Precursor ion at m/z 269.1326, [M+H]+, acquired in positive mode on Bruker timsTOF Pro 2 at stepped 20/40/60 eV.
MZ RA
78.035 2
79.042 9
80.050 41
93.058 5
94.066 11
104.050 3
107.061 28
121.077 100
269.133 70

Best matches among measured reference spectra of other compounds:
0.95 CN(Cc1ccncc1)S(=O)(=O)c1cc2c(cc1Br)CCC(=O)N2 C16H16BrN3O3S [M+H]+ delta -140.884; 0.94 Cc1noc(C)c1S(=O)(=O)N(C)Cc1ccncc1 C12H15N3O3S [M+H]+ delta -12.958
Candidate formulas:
C13H20N2O2S (+2.9 ppm), C11H22FO4P (+5.0 ppm), C15H21ClO2 (+8.6 ppm); 19 CHNOPSFCl formulas within 10 ppm
So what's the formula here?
C13H20N2O2S
Exercise: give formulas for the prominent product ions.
121.077 C7H9N2+; 107.061 C6H7N2+; 94.066 C6H8N+; 93.058 C6H7N+; 80.050 C5H6N+; 79.042 C5H5N+
Key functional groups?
sulfonamide; pyridine
Compound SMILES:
O=S(=O)(CCC1CCC1)N(C)Cc1ccncc1
Identified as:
2-cyclobutyl-N-methyl-N-[(pyridin-4-yl)methyl]ethane-1-sulfonamide
